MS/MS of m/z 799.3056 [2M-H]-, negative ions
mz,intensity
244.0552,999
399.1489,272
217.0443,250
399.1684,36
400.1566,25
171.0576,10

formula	C20H24N4O3S
precursor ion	C40H47N8O6S2-
smiles	CC1(CNC(=O)Nc2nc(-c3ccc4c(c3)CCC(=O)N4)cs2)CCOCC1
instrument	Bruker timsTOF Pro 2
collision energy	60 eV
ccs	289.0
